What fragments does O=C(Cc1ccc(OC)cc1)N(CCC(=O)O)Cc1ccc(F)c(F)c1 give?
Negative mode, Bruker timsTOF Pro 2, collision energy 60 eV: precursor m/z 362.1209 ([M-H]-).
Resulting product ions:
|mass/charge|rel. int.|label|
|---:|---:|---:|
|113.0209|100|C6H3F2-|
|106.0427|7|C7H6O-|
|93.0152|22|C6H2F-|
|73.0086|3|C6H-|
